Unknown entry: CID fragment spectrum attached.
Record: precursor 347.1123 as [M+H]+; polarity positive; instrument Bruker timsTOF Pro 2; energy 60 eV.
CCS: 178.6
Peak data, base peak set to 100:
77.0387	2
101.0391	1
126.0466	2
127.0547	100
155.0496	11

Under [M+H]+, neutral M equals 347.1123 - 1.0073 = 346.1050 Da.
Candidates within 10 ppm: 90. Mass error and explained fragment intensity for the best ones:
C18H18O7 -0.7 ppm, 100%
C17H13F3N4O +2.5 ppm, 100%
C19H22O2S2 -3.2 ppm, 100%
C15H10N10O +3.2 ppm, 100%
Fragments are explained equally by C17H13F3N4O and C18H18O7; identified formula C17H13F3N4O (+2.5 ppm, RDBE 12).
Interpretation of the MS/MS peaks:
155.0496 C11H7O+, loss of C6H7F3N4
127.0547 C10H7+, loss of C7H7F3N4O
Substructures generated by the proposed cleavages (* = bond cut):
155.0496 *C(=O)c1ccc2ccccc2c1
127.0547 *c1ccc2ccccc2c1
Thus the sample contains 7-(naphthalene-2-carbonyl)-3-(trifluoromethyl)-5H,6H,7H,8H-[1,2,4]triazolo[4,3-a]pyrazine (C17H13F3N4O), drawn as O=C(c1ccc2ccccc2c1)N1CCn2c(nnc2C(F)(F)F)C1.
